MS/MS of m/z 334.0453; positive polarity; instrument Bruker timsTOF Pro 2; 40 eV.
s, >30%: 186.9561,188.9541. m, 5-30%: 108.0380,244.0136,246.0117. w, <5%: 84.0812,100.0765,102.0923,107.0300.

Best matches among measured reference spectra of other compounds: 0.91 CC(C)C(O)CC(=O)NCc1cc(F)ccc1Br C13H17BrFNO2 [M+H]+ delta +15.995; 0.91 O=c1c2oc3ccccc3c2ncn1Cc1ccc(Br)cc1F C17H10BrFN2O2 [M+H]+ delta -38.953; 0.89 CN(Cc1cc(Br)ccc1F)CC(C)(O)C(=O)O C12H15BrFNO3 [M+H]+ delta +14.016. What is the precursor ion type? [M+H]+. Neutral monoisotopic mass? 333.0376. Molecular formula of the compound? C13H17BrFNO3. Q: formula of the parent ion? C13H18BrFNO3+. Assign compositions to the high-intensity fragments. 244.0136 C10H12BrFN+, 186.9561 C7H5BrF+, 108.0380 C7H5F+, 100.0765 C5H10NO+. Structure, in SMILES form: CCN(Cc1cc(Br)ccc1F)CC(C)(O)C(=O)O.
